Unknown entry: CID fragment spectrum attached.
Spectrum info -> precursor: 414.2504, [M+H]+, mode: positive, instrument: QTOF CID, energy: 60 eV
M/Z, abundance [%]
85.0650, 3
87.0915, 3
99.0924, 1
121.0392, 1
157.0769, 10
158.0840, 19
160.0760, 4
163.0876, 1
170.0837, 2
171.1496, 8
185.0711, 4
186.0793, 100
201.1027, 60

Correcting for [M+H]+, the parent compound comes out at 414.2504 - 1.0073 = 413.2431 Da.
There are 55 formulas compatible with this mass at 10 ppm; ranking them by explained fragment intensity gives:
C22H31N5O3 +1.0 ppm, 100%
C20H28FN9 -5.0 ppm, 99%
C20H33F2N5S +1.6 ppm, 98%
Anyone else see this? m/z 163.0876 fits C9H11N2O+ from C22H31N5O3 but nothing from C20H28FN9.
Going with C22H31N5O3 here - most fragments fit it, +1.0 ppm off, RDBE 10.
Given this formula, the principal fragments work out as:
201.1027 C12H13N2O+, loss of C10H19N3O2
185.0711 C11H9N2O+, loss of C11H23N3O2
171.1496 C9H19N2O+, loss of C13H13N3O2
158.0840 C10H10N2+, loss of C12H22N3O3
157.0769 C10H9N2+, loss of C12H23N3O3
85.0650 C5H9O+, loss of C17H23N5O2
Matched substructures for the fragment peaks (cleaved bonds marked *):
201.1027 *C(c1cccc(OC)c1)c1nccn1C
171.1496 *N1CCN(CC2CCCO2)CC1
85.0650 *CC1CCCO1
Final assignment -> N-[(3-methoxyphenyl)(1-methyl-1H-imidazol-2-yl)methyl]-4-[(oxolan-2-yl)methyl]piperazine-1-carboxamide, C22H31N5O3, COc1cccc(C(NC(=O)N2CCN(CC3CCCO3)CC2)c2nccn2C)c1
Record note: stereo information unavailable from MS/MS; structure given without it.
